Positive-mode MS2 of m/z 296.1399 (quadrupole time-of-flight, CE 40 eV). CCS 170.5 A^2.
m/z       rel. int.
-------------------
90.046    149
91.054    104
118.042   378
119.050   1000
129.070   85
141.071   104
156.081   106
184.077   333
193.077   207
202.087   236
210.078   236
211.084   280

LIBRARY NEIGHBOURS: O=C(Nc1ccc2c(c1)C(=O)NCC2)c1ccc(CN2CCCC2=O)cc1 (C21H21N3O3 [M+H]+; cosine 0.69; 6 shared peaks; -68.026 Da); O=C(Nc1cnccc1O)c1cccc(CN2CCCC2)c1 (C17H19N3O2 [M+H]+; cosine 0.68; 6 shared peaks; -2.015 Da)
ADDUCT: [M+H]+
NEUTRAL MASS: 295.1321
FORMULA: C17H17N3O2
FRAGMENTS: 210.078 C13H10N2O+; 202.087 C12H12NO2+; 193.077 C13H9N2+; 184.077 C12H10NO+; 119.050 C8H7O+
SMILES: O=C(Nc1cccnc1)c1cccc(CN2CCCC2=O)c1
